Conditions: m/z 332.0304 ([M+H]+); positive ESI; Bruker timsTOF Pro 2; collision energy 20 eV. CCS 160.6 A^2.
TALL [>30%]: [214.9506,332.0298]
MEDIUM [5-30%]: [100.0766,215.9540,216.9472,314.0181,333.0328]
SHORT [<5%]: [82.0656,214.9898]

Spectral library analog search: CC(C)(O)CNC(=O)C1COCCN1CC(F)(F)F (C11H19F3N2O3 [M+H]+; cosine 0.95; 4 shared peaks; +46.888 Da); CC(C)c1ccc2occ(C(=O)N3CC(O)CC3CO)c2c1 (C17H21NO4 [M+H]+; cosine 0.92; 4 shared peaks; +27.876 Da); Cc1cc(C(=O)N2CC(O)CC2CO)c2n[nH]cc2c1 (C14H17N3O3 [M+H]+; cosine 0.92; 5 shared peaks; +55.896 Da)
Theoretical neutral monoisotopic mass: 331.0219
State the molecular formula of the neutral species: C13H15BrFNO3
Count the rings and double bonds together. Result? 6
What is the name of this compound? (3R,5S)-1-(3-bromo-6-fluoro-2-methylbenzoyl)piperidine-3,5-diol
What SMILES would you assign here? Cc1c(Br)ccc(F)c1C(=O)N1CC(O)CC(O)C1
